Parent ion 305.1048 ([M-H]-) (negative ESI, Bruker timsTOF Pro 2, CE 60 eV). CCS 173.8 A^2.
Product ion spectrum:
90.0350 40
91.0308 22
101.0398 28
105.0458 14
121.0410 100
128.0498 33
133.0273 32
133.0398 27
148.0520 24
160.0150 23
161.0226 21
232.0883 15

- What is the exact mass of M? 306.1117
- Parent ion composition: C17H13N4O2-
- Major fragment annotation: 148.0520 C7H6N3O-, 133.0398 C7H5N2O-, 128.0498 C9H6N-, 121.0410 C6H5N2O-, 91.0308 C5H3N2-
- What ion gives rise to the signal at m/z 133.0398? C7H5N2O-
- Neutral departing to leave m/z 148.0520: C10H7NO
- Determine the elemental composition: C17H14N4O2
- how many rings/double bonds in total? 13
- Groups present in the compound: amide, benzene ring, pyridine, pyrimidine
- Write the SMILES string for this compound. O=C(c1cncc2ccccc12)N1CCc2c(nc[nH]c2=O)C1
